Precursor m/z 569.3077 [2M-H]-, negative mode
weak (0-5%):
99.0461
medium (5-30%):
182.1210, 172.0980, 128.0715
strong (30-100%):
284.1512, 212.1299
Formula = C14H23NO5
Fragments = 284.1512 C14H22NO5-; 212.1299 C11H18NO3-; 172.0980 C8H14NO3-; 128.0715 C6H10NO2-
Smiles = O=C(O)CCN(CC1CCCO1)C(=O)C1CCCOC1
Instrument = Bruker timsTOF Pro 2
Collision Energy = 20/40/60 eV combined
Ccs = 241.2
